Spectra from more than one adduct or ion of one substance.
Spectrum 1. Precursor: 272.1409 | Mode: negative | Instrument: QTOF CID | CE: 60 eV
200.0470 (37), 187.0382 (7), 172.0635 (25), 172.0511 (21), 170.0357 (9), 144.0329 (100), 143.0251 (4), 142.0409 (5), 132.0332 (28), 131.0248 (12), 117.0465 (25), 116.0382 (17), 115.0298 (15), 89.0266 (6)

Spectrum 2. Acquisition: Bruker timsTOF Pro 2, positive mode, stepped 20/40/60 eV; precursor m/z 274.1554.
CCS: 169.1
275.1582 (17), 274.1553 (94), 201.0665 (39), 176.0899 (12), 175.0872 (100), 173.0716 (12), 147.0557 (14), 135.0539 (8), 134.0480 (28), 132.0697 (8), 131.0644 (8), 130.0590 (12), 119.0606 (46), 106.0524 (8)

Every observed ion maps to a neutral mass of 273.1482 from 272.1409 as [M-H]-, 273.1481 from 274.1554 as [M+H]+.
Which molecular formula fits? C15H19N3O2
Major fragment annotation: from the [M-H]- precursor, 200.0470 C10H6N3O2-, 172.0635 C10H8N2O-, 144.0329 C8H4N2O-, 132.0332 C7H4N2O-, 117.0465 C7H5N2-
Best-matching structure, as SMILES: CC(C)CNC(=O)c1ccc2[nH]c(=O)n(C3CC3)c2c1
